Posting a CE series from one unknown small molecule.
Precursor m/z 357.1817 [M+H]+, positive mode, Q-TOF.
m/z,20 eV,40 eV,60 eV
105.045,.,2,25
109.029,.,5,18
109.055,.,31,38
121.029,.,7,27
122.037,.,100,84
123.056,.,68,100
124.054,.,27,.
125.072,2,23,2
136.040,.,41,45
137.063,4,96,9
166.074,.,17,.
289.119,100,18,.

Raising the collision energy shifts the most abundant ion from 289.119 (C15H17N2O4+) to 123.056 (C6H7N2O+).
Formula: C20H24N2O4
Smiles: COc1ccccc1OCC(=O)NCc1ccnc(OC2CCCC2)c1
